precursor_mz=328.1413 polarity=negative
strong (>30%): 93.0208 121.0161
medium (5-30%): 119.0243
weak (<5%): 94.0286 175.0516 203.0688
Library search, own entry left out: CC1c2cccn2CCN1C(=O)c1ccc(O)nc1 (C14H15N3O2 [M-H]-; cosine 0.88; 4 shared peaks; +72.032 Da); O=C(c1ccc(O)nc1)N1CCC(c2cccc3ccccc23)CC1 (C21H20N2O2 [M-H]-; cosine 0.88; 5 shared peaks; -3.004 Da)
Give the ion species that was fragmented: [M-H]-
Candidate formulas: C16H19N5O3 (-0.6 ppm), C12H23F3N3O2P (+1.8 ppm), C13H28FNO3S2 (-2.7 ppm), C12H25ClFN3O4 (-9.7 ppm); 38 CHNOPSFCl formulas within 10 ppm
What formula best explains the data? C16H19N5O3
Structural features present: amide, tertiary amine, pyridine, piperazine
Can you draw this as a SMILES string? CN1CCN(C(=O)c2ccc(O)nc2)CC1c1nc(C2CC2)no1
Instrument: Bruker timsTOF Pro 2
Which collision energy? 60 eV
Collision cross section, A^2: 191.2
